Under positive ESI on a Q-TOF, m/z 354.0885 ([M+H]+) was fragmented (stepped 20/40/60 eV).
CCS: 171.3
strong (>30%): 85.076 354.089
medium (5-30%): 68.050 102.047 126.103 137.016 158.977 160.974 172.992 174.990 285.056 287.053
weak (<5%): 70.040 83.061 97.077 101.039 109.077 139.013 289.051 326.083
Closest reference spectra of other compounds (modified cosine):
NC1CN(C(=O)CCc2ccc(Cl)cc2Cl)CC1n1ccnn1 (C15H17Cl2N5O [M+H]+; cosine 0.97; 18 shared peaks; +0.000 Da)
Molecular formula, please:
C15H17Cl2N5O
Give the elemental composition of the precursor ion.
C15H18Cl2N5O+
Identify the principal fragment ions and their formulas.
285.056 C13H15Cl2N2O+, 172.992 C8H7Cl2+, 158.977 C7H5Cl2+, 137.016 C8H6Cl+, 102.047 C8H6+, 85.076 C4H9N2+, 83.061 C4H7N2+, 68.050 C4H6N+
Structural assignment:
NC1CN(C(=O)CCc2ccc(Cl)c(Cl)c2)CC1n1ccnn1
